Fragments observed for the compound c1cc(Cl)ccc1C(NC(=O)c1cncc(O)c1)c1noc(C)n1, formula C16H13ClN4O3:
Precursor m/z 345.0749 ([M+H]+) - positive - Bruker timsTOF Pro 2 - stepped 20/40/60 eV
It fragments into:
94.0291; 43 <C5H4NO+>
95.0365; 19
96.0447; 14 <C5H6NO+>
122.0250; 27 <C6H4NO2+>
124.0398; 14 <C6H6NO2+>
136.0079; 18
149.0352; 80 <C7H5N2O2+>
165.0217; 33 <C8H6ClN2+>
166.0059; 29 <C8H5ClNO+>
207.0325; 100 <C10H8ClN2O+>
261.0428; 41 <C13H10ClN2O2+>
345.0755; 48 <C16H14ClN4O3+>
